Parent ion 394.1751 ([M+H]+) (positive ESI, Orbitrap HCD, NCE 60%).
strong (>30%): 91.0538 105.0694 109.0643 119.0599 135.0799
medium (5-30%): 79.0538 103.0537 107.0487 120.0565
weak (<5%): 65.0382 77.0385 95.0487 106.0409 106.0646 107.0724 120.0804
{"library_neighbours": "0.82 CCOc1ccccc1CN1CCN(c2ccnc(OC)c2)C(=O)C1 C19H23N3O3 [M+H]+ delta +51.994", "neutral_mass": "393.1689", "candidate_formulas": "C15H20FN9O3 (+1.3 ppm), C21H26F2NO2P (+2.3 ppm), C22H23N3O4 (-2.6 ppm), C12H27ClF3N7S (-2.8 ppm), C15H23N9O2S (-4.4 ppm); 48 CHNOPSFCl formulas within 5 ppm", "formula": "C22H23N3O4", "precursor_ion": "C22H24N3O4+", "smiles": "COc1ccccc1CCNC(=O)c1nn(-c2ccccc2C)c(=O)cc1OC"}
